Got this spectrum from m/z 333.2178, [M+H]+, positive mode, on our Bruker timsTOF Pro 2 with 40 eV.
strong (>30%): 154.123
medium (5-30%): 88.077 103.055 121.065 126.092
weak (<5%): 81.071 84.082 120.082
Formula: C19H28N2O3. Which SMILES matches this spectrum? C1CCC(CC(=O)NC(CO)c2ccccc2)(N2CCOCC2)C1. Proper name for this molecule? N-(2-hydroxy-1-phenylethyl)-2-[1-(morpholin-4-yl)cyclopentyl]acetamide.
